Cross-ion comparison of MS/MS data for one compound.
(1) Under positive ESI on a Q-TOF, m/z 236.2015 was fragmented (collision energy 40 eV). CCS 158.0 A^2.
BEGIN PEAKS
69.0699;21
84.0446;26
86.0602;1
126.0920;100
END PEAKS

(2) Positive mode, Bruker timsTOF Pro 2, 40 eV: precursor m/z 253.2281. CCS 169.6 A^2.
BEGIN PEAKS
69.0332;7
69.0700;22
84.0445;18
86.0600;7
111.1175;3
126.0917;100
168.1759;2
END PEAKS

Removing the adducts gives 252.2208 from 236.2015 as [M+H-NH3]+; 252.2208 from 253.2281 as [M+H]+.
Formula: C15H28N2O
Fragments: from the [M+H]+ precursor, 126.0917 C7H12NO+, 86.0600 C4H8NO+, 84.0445 C4H6NO+, 69.0700 C5H9+, 69.0332 C4H5O+
Smiles: CCC1CCC(N(C(=O)CCCN)C2CC2)CC1
